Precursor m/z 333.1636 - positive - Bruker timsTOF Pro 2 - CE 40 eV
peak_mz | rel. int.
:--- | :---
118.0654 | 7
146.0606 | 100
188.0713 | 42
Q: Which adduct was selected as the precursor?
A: [M+H]+
Q: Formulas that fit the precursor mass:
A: C18H24N2O2S (+1.4 ppm), C15H22F6O (-3.5 ppm), C13H24F4N2OS (+5.3 ppm); 51 CHNOPSFCl formulas within 10 ppm
Q: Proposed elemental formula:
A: C18H24N2O2S
Q: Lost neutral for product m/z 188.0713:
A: C7H15NS
Q: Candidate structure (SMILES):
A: S(CC)C1CCCC1NC(=O)c1ccc2c(c1)CCN2C(C)=O
